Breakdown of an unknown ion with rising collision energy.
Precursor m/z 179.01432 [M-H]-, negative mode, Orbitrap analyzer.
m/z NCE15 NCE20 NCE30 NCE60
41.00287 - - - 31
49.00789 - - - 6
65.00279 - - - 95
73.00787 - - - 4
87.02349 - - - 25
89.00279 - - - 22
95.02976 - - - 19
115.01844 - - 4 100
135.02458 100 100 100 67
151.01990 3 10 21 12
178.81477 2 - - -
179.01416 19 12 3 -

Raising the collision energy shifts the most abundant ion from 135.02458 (C8H4FO-) to 115.01844 (C8H3O-).
Peak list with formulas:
151.01990 C8H4FO2-, 135.02458 C8H4FO-, 115.01844 C8H3O-, 87.02349 C7H3-
What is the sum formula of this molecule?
C9H5FO3
What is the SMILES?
O=C(O)c1coc2ccc(F)cc12
